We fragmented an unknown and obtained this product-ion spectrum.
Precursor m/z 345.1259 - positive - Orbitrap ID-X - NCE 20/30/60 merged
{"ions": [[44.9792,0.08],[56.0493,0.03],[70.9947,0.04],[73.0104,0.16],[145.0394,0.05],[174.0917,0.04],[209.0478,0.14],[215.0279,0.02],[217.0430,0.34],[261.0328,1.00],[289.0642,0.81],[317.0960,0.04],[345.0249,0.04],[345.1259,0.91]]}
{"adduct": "[M+H]+", "formula": "C18H20N2O3S", "smiles": "CCCCOc1ccc(-c2nc(C)c(C(=O)OCC)s2)cc1C#N"}
